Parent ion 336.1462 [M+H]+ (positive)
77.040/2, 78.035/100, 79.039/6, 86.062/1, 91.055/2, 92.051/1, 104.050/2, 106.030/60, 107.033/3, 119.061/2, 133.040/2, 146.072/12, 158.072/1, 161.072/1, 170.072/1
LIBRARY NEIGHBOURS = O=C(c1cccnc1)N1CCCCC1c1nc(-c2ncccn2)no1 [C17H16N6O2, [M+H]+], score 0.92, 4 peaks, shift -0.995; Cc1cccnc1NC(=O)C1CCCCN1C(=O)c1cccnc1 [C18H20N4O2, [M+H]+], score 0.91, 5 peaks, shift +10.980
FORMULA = C18H17N5O2
FRAGMENTS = 146.072 C8H8N3+; 106.030 C6H4NO+; 78.035 C5H4N+
SMILES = c1ncccc1C(=O)N1CCOCC1c1ncnn1-c1ccccc1
INSTRUMENT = Bruker timsTOF Pro 2
COLLISION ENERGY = 60 eV
CCS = 176.2
